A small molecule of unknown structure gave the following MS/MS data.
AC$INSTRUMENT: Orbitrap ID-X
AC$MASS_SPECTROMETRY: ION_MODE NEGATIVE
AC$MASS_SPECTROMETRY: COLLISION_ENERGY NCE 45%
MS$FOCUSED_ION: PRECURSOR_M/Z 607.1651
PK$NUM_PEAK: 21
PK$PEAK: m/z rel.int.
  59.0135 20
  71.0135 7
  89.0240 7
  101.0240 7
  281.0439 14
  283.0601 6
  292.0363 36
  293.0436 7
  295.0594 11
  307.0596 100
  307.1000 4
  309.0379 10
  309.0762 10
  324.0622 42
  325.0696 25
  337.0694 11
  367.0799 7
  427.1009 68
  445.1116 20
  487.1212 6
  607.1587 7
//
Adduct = [M-H]-
Precursor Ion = C28H31O15-
Fragments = 427.1009 C22H19O9-; 325.0696 C18H13O6-; 324.0622 C18H12O6-; 307.0596 C18H11O5-; 292.0363 C17H8O5-
Diagnostic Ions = 59.0135 = acetate or sugar cross-ring ion
Formula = C28H32O15
Groups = phenol, alcohol, methoxy, glycoside, benzene ring
Name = Spinosin
Smiles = COc1cc2oc(-c3ccc(O)cc3)cc(=O)c2c(O)c1C1OC(CO)C(O)C(O)C1OC1OC(CO)C(O)C(O)C1O
